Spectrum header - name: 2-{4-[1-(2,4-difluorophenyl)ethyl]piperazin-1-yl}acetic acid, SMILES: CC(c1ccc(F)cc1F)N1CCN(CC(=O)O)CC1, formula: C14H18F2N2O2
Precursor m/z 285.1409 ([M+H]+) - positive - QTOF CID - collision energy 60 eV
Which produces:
INTENSE: 101.039,121.046
MODERATE: 74.016,75.024,95.030,129.046,141.052
FAINT: 115.036
Collision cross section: 161.2
